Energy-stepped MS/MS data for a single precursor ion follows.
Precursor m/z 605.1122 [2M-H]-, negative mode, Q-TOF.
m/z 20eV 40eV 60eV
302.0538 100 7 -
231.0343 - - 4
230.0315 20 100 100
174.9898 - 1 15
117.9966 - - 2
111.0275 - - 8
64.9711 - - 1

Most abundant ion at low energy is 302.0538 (C12H16NO4S2-); at high energy it is 230.0315 (C9H12NO2S2-).
{"fragments": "302.0538 C12H16NO4S2-, 230.0315 C9H12NO2S2-, 174.9898 C6H7O2S2-", "formula": "C12H17NO4S2", "smiles": "O=C(O)CCN(C1CC1)S(=O)(=O)c1sc(C)cc1C", "name": "3-(N-cyclopropyl-3,5-dimethylthiophene-2-sulfonamido)propanoic acid"}
